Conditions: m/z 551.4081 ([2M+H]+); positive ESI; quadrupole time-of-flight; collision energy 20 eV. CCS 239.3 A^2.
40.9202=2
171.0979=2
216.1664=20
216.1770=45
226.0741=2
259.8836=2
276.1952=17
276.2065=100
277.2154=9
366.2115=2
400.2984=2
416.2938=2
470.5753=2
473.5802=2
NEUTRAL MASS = 275.1998
FORMULA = C16H25N3O
PRECURSOR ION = C32H51N6O2+
SMILES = CC1CCCCC1CNc1ccc(CNC(N)=O)cc1
NAME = [(4-{[(2-methylcyclohexyl)methyl]amino}phenyl)methyl]urea
